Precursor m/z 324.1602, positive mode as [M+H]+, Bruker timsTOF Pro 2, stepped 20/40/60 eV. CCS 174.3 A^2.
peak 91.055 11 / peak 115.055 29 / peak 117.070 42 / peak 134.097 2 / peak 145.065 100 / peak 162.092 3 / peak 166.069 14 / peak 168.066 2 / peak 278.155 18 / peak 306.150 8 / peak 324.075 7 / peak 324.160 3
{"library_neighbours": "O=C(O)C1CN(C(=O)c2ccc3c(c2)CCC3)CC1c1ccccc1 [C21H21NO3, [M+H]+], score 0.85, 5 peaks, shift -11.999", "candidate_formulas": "C11H23FN5O3P (+2.1 ppm), C20H21NO3 (+2.4 ppm), C13H26NO6P (+9.7 ppm); 33 CHNOPSFCl formulas within 10 ppm", "formula": "C20H21NO3", "precursor_ion": "C20H22NO3+", "diagnostic_ions": "91.055 = benzyl/tropylium", "rdbe": "11", "smiles": "CC(CNC(=O)c1cccc2c1CCC2)(C(=O)O)c1ccccc1", "name": "3-[(2,3-dihydro-1H-inden-4-yl)formamido]-2-methyl-2-phenylpropanoic acid"}
